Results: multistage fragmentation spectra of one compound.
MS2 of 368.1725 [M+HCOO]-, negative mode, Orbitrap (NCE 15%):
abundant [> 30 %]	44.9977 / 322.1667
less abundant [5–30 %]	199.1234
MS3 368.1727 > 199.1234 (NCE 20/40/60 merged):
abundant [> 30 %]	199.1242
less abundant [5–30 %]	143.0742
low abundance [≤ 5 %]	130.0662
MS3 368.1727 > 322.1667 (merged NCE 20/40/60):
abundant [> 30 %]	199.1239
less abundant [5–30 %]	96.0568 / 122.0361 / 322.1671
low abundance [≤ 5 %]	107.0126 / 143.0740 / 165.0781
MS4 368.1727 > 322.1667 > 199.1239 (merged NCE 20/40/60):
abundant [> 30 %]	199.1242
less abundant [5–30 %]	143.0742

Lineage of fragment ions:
C19H22N5O3- -(C6H7N3O3)-> C13H15N2-
C19H22N5O3- -(CH2O2)-> C18H20N5O- -(C5H5N3O)-> C13H15N2-
{"formula": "C18H21N5O", "smiles": "CC1=Nc2ccccc2C12CCN(C(=O)Nc1cnn(C)c1)CC2"}
